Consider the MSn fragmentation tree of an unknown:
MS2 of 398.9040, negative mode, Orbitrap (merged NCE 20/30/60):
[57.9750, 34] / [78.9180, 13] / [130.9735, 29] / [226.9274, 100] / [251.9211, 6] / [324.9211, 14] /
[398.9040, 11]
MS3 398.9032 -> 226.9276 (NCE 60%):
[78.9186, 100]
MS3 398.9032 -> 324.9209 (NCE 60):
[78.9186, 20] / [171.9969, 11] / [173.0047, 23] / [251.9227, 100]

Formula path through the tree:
C12H8BrN4OS3- -(C5H4N2OS2)-> C7H4BrN2S-
ADDUCT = [M-H]-
FORMULA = C12H9BrN4OS3
SMILES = Cc1nnc(SCC(=O)Nc2nc3ccc(Br)cc3s2)s1
